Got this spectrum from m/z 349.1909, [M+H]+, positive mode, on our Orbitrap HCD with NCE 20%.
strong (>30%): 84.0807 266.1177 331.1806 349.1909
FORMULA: C22H24N2O2
FRAGMENTS: 331.1806 C22H23N2O+, 266.1177 C17H16NO2+, 84.0807 C5H10N+
NEUTRAL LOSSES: H2O (water) to 331.1806
GROUPS: alcohol; methoxy; secondary amine; benzene ring; pyridine; piperidine
SMILES: COc1ccc(-c2cc(C(O)C3CCCCN3)c3ccccc3n2)cc1
